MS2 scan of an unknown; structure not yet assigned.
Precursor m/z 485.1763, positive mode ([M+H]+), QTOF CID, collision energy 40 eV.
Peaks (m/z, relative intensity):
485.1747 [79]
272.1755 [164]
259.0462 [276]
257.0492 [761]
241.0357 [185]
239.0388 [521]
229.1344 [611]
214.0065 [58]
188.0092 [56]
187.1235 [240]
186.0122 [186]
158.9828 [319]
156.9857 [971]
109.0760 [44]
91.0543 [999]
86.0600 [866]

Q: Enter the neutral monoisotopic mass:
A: 484.1677
Q: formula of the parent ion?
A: C25H27ClFN4O3+
Q: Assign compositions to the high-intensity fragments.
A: 272.1755 C16H22N3O+, 257.0492 C11H11ClFN2O2+, 239.0388 C11H9ClFN2O+, 187.1235 C12H15N2+, 186.0122 C8H6ClFNO+, 156.9857 C7H3ClFO+, 91.0543 C7H7+, 86.0600 C4H8NO+
Q: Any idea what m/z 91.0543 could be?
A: C7H7+
Q: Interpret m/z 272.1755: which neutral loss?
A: C9H5ClFNO2
Q: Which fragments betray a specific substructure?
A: 91.0543 = benzyl/tropylium
Q: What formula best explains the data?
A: C25H26ClFN4O3
Q: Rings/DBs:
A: 14
Q: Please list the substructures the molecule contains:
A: amide, benzene ring, morpholine, pyrazole, aryl fluoride, aryl chloride
Q: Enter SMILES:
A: Cc1nn(Cc2ccccc2)c(C)c1C1COCCN1C(=O)CNC(=O)c1c(F)cccc1Cl
